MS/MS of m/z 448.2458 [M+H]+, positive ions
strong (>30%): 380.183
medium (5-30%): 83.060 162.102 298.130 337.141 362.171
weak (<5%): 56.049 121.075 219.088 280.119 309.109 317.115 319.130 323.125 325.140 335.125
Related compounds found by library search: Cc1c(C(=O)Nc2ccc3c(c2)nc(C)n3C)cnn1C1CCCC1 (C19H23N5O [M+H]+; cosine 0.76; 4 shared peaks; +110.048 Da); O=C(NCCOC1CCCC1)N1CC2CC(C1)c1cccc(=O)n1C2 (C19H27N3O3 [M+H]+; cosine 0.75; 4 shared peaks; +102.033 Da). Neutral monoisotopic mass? 447.2383. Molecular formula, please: C24H29N7O2. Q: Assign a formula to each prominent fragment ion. 380.183 C19H22N7O2+, 362.171 C19H20N7O+, 337.141 C17H17N6O2+, 323.125 C16H15N6O2+, 319.130 C17H15N6O+, 162.102 C9H12N3+, 83.060 C4H7N2+. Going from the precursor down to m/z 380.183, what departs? C5H8. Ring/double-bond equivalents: 14. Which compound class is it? Diazinanes / Piperazines. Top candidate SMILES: CC(=O)c1c(C)c2cnc(Nc3ccc(N4CCNCC4)cn3)nc2n(C2CCCC2)c1=O. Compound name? Palbociclib. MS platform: Orbitrap ID-X. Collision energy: NCE 45%.
